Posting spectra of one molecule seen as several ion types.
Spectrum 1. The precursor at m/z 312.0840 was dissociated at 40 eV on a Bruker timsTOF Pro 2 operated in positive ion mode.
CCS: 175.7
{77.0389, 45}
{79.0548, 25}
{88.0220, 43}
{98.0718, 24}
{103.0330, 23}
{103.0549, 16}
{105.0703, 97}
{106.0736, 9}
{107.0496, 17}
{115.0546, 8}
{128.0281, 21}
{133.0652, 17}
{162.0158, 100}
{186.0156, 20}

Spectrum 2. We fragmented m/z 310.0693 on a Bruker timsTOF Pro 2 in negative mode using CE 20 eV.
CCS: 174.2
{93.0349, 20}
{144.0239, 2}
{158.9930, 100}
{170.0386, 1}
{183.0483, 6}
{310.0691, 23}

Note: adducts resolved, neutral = 311.0767 from 312.0840 as [M+H]+; 311.0766 from 310.0693 as [M-H]-.
{"formula": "C13H17N3O2S2", "fragments": "from the [M-H]- precursor, 183.0483 C9H11O2S-, 93.0349 C6H5O-", "smiles": "CCNc1nnc(SCC(O)COc2ccccc2)s1", "name": "1-{[5-(ethylamino)-1,3,4-thiadiazol-2-yl]sulfanyl}-3-phenoxypropan-2-ol"}
